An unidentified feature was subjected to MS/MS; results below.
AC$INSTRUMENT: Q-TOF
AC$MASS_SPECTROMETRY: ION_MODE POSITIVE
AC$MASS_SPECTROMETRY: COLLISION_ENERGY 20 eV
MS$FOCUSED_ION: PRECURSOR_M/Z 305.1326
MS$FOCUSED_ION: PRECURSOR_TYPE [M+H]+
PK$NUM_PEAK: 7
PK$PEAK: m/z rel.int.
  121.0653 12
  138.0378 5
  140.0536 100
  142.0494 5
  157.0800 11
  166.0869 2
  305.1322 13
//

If [M+H]+ is correct, the neutral compound is 305.1326 - 1.0073 = 304.1253 Da.
Formula: C16H20N2O2S, +2.5 ppm, RDBE 8 (one of 42 candidates at 10 ppm).
Fragment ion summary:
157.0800 C7H13N2S+, loss of C9H8O2
140.0536 C7H10NS+, loss of C9H11NO2
138.0378 C7H8NS+, loss of C9H13NO2
121.0653 C8H9O+, loss of C8H12N2OS
Fragment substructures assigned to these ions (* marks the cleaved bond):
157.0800 *NC(C)c1ncc(CC)s1
140.0536 *C(C)c1ncc(CC)s1
138.0378 *C(C)c1ncc(CC)s1
121.0653 *Cc1ccccc1OC
We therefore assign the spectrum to CCc1cnc(C(C)NC(=O)Cc2ccccc2OC)s1, a compound of formula C16H20N2O2S.
